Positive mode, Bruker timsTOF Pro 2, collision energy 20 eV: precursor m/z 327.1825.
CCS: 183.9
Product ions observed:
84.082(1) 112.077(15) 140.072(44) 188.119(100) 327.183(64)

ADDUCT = [M+H]+
NEUTRAL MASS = 326.1743
PRECURSOR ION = C18H23N4O2+
FRAGMENTS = 188.119 C11H14N3+; 140.072 C7H10NO2+; 112.077 C6H10NO+
FORMULA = C18H22N4O2
RDBE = 10
GROUPS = amide, lactam, benzene ring, pyrazole
SMILES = Cc1ccccc1-c1cc(NC(=O)CN2CCCCC2=O)n(C)n1
